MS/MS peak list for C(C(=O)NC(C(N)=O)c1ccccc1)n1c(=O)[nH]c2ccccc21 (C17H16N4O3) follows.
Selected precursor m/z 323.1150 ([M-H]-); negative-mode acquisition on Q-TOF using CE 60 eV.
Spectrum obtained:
• (147.056 6) = C8H7N2O-
• (145.041 44) = C8H5N2O-
• (133.041 100) = C7H5N2O-
• (132.033 30) = C7H4N2O-
• (117.046 65) = C7H5N2-
